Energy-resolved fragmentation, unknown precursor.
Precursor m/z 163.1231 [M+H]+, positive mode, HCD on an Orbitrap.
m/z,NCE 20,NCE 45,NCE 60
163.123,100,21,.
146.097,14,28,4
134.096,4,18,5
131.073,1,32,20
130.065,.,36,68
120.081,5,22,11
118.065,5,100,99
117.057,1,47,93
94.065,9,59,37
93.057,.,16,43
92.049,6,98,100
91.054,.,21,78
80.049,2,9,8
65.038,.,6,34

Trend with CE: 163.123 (C10H15N2+) dominant early, 92.049 (C6H6N+) dominant late.
FRAGMENTS	146.097 C10H12N+, 134.096 C9H12N+, 131.073 C9H9N+, 130.065 C9H8N+, 120.081 C8H10N+, 118.065 C8H8N+, 117.057 C8H7N+, 94.065 C6H8N+
FORMULA	C10H14N2
SMILES	c1cncc(C2CCCCN2)c1
NAME	3-(piperidin-2-yl)pyridine
